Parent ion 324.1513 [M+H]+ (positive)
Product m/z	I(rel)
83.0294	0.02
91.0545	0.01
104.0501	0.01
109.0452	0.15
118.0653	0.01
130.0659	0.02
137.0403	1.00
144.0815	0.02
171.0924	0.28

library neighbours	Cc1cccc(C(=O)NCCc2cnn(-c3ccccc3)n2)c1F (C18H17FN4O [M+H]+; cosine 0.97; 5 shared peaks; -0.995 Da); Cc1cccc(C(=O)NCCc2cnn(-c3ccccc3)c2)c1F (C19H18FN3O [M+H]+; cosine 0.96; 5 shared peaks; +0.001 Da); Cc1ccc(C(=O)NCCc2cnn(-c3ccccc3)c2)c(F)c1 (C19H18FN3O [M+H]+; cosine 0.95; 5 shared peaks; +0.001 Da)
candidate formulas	C19H18FN3O (+2.0 ppm), C13H20F3N3O3 (-5.1 ppm), C9H22N7O4P (-9.5 ppm); 35 CHNOPSFCl formulas within 10 ppm
formula	C19H18FN3O
precursor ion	C19H19FN3O+
fragments	137.0403 C8H6FO+, 109.0452 C7H6F+
smiles	N(CCc1ccn(-c2ccccc2)n1)C(=O)c1cccc(C)c1F
name	2-fluoro-3-methyl-N-[2-(1-phenyl-1H-pyrazol-3-yl)ethyl]benzamide
instrument	Bruker timsTOF Pro 2
collision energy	40 eV
ccs	175.9
